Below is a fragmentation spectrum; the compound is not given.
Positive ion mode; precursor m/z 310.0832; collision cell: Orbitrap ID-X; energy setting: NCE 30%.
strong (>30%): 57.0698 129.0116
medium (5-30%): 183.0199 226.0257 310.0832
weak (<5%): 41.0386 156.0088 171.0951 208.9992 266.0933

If [M+H]+ is correct, the neutral compound is 310.0832 - 1.0073 = 309.0759 Da.
Formula: C11H14F3N3O2S, +0.1 ppm, RDBE 5 (one of 25 candidates at 5 ppm).
Fragments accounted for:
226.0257 C6H7F3N3OS+, loss of C5H8O
183.0199 C5H6F3N2S+, loss of C6H9NO2
129.0116 C4H5N2OS+, loss of C7H10F3NO
57.0698 C4H9+, loss of C7H6F3N3O2S; butyl cation
Portions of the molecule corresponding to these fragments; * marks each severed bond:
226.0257 *NC1(C(F)(F)F)N=C2SCCN2C1=O
129.0116 *N=C1SCCN1C(*)=O
57.0698 *C(C)(C)C
The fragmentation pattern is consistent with CC(C)(C)C(=O)NC1(C(F)(F)F)N=C2SCCN2C1=O, formula C11H14F3N3O2S.
